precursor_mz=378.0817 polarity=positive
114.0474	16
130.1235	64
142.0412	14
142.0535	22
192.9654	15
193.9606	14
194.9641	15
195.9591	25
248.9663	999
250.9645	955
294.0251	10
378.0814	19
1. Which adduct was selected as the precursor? [M+H]+
2. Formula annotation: C17H20BrN3O2
3. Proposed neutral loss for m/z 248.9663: C7H15NO
4. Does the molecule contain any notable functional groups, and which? amide, benzene ring, pyrazole, aryl bromide
5. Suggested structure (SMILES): CCN(CC1CCOC1)C(=O)c1[nH]nc(-c2ccccc2)c1Br
6. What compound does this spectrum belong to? 4-bromo-N-ethyl-N-[(oxolan-3-yl)methyl]-3-phenyl-1H-pyrazole-5-carboxamide
7. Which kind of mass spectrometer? Bruker timsTOF Pro 2
8. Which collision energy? 40 eV
9. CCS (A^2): 178.6
